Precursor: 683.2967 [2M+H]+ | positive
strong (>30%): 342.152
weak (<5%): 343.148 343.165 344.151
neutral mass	341.1449
formula	C20H23NO2S
fragments	342.152 C20H24NO2S+
rdbe	10
instrument	Bruker timsTOF Pro 2
collision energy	20 eV
ccs	266.8
